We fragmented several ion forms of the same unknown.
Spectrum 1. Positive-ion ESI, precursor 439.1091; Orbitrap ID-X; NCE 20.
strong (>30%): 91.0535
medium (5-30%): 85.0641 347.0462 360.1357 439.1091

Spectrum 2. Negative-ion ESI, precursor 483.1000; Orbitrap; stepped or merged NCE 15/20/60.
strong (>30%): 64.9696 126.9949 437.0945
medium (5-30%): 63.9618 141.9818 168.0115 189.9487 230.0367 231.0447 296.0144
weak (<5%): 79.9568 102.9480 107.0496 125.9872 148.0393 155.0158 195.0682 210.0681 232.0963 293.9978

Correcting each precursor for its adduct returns 438.1018 from 439.1091 as [M+H]+; 438.1018 from 483.1000 as [M+HCOO]-.
FORMULA	C20H23ClN2O5S
FRAGMENTS	from the [M+H]+ precursor, 347.0462 C13H16ClN2O5S+, 85.0641 C5H9O+
SMILES	N(CC1CCCO1)C(=O)COc1ccc(S(=O)(=O)NCc2ccccc2)cc1Cl
